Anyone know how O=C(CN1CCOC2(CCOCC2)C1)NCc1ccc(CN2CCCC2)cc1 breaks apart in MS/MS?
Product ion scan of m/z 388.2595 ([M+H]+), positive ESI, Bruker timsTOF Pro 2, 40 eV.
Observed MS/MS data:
tall, 30-100%:
170.1181 [C9H16NO2+] / 317.1862 [C18H25N2O3+] / 203.1185 [C12H15N2O+]
medium, 5-30%:
160.0762 [C10H10NO+] / 119.0732 [C8H9N+] / 118.0655 [C8H8N+] / 105.0702 [C8H9+] / 221.1287 [C12H17N2O2+] / 120.0807 [C8H10N+] / 97.0653 [C6H9O+] / 174.1282 [C12H16N+] / 168.1022 [C9H14NO2+] / 388.2614 [C22H34N3O3+] / 85.0529 [C4H7NO+] / 205.1346 [C12H17N2O+] / 74.0606 [C3H8NO+] / 216.1394 [C14H18NO+] / 91.0547 [C7H7+] / 158.1178 [C8H16NO2+]
short, 0-5%:
132.0812 [C9H10N+]
CCS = 187.9
